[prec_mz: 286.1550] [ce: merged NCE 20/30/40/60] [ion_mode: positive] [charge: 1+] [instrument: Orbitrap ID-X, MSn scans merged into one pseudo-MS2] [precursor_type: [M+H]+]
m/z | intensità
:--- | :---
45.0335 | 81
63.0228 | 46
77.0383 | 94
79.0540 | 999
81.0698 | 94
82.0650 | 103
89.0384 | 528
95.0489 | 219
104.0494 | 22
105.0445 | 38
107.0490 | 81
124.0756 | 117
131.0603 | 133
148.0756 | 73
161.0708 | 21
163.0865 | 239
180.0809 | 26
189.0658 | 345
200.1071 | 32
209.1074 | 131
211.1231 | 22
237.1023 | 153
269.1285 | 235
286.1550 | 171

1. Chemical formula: C16H19N3O2
2. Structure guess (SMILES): COCc1ccc(-c2noc(C3CC(N)C4CC34)n2)cc1
